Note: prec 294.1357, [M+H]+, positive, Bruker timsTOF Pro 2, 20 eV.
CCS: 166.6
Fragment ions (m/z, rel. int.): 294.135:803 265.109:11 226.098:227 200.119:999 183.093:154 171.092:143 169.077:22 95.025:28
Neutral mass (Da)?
293.1277
Candidate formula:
C16H15N5O
Assign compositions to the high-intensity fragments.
226.098 C13H12N3O+, 200.119 C12H14N3+, 183.093 C12H11N2+, 171.092 C11H11N2+
Can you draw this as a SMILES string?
O=C(c1cn[nH]c1)N1CCC(c2ccc3cccnc3n2)C1
